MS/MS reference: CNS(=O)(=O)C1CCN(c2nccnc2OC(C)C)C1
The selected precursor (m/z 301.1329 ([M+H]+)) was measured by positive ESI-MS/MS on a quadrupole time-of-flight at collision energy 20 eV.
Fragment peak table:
259.0864 100
164.0825 42
301.1336 28
228.0444 12
206.1295 4
270.0914 2
Collision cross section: 164.4
